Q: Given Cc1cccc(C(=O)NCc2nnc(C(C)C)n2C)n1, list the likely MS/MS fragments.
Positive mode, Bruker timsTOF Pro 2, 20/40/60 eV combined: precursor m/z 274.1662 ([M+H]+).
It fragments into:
m/z=84.081; RelativeIntensity=80
m/z=92.050; RelativeIntensity=329; id=C6H6N+
m/z=94.066; RelativeIntensity=101; id=C6H8N+
m/z=120.045; RelativeIntensity=53; id=C7H6NO+
m/z=126.103; RelativeIntensity=95; id=C6H12N3+
m/z=138.103; RelativeIntensity=503; id=C7H12N3+
m/z=181.109; RelativeIntensity=154; id=C8H13N4O+
m/z=274.167; RelativeIntensity=1000; id=C14H20N5O+
